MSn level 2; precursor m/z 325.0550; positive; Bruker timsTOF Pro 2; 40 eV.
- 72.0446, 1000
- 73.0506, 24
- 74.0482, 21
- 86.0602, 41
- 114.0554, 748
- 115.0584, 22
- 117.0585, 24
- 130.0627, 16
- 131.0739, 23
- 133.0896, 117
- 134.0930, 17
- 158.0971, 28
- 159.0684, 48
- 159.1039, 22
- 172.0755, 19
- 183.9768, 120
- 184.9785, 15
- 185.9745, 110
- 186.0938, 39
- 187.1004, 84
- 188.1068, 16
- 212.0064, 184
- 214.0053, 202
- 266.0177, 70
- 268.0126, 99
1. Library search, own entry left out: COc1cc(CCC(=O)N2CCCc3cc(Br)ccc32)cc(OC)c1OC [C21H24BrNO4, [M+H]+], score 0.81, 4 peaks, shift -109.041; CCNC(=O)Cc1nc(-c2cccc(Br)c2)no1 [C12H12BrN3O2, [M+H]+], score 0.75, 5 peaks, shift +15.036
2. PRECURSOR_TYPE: [M+H]+
3. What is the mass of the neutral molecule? 324.0473
4. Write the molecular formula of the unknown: C14H17BrN2O2
5. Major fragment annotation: 212.0064 C9H11BrN+; 183.9768 C7H7BrN+; 133.0896 C9H11N+; 114.0554 C5H8NO2+; 72.0446 C3H6NO+
6. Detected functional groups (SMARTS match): amide, benzene ring, aryl bromide
7. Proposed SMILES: CC(=O)NCCC(=O)N1CCCc2cc(Br)ccc21
